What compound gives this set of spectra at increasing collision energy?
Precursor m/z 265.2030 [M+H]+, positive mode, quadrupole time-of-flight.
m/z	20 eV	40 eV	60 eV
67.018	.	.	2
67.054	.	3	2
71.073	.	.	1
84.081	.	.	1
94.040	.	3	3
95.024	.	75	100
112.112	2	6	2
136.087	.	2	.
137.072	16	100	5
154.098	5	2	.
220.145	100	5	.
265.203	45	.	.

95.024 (C4H3N2O+) becomes the base peak at high energy, while 220.145 (C12H18N3O+) holds that role at low energy.
Determine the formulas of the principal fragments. 220.145 C12H18N3O+; 137.072 C7H9N2O+; 95.024 C4H3N2O+. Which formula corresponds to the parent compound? C14H24N4O. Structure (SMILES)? C1CCC(N(C)C)C1NC(=O)c1ccn(C(C)C)n1.
